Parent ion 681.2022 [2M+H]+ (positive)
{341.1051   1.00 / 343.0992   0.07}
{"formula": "C15H15F3N4S", "fragments": "341.1051 C15H16F3N4S+", "instrument": "Bruker timsTOF Pro 2", "collision_energy": "20 eV", "ccs": "233.8"}
